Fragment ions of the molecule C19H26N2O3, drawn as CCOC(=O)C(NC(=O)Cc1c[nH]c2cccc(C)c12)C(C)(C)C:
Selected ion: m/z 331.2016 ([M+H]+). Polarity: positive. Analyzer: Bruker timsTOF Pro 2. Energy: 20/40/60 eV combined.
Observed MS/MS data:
86.097;27% (C5H12N+)
115.055;3% (C9H7+)
143.073;5% (C10H9N+)
144.081;100% (C10H10N+)
160.134;5% (C8H18NO2+)
257.166;37% (C16H21N2O+)
285.160;3% (C17H21N2O2+)
331.202;3% (C19H27N2O3+)
Ion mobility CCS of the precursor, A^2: 176.0
